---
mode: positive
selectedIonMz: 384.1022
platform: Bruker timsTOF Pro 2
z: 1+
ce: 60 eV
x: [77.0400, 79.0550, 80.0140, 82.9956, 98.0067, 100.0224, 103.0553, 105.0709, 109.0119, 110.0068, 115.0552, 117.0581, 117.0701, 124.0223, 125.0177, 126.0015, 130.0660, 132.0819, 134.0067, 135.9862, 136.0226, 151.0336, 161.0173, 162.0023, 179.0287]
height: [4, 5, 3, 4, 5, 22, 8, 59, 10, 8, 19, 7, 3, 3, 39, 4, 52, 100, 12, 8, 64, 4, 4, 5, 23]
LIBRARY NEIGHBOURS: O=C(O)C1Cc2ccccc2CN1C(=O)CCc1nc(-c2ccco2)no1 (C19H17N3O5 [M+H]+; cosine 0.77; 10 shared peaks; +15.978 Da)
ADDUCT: [M+H]+
FORMULA: C19H17N3O4S
FRAGMENTS: 132.0819 C9H10N+; 130.0660 C9H8N+; 105.0709 C8H9+
SMILES: O=C(O)C1Cc2ccccc2CN1C(=O)CCc1nc(-c2ccsc2)no1
